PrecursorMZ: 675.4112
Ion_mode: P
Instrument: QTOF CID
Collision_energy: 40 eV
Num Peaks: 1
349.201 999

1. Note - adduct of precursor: [2M+Na]+
2. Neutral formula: C19H26N4O
3. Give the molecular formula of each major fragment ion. 349.201 C19H26N4NaO+
